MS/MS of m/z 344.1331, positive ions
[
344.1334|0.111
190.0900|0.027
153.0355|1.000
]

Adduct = [M+H]+
Formula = C16H22FNO4S
Groups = amide, sulfone, methoxy, benzene ring, aryl fluoride
Smiles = COc1cc(C(=O)N(C)C2CCCCC2S(C)(=O)=O)ccc1F
Name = 4-fluoro-N-(2-methanesulfonylcyclohexyl)-3-methoxy-N-methylbenzamide
Instrument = Bruker timsTOF Pro 2
Collision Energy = 20 eV
Ccs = 175.0
